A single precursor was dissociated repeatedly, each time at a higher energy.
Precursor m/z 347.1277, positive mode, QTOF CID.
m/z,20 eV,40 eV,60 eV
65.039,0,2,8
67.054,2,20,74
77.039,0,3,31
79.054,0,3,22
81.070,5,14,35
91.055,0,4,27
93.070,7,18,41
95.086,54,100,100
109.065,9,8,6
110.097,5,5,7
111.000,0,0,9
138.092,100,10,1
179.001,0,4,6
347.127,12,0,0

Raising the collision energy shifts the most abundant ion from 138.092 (C8H12NO+) to 95.086 (C7H11+).
What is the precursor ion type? [M+H]+. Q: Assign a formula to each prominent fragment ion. 138.092 C8H12NO+, 95.086 C7H11+, 93.070 C7H9+, 91.055 C7H7+, 81.070 C6H9+, 79.054 C6H7+, 77.039 C6H5+, 67.054 C5H7+. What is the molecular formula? C17H19ClN4O2. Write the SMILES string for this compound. O=C(NCc1nc(-c2cccc(Cl)c2)no1)N1CCC2(CCC2)C1. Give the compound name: N-{[3-(3-chlorophenyl)-1,2,4-oxadiazol-5-yl]methyl}-6-azaspiro[3.4]octane-6-carboxamide.
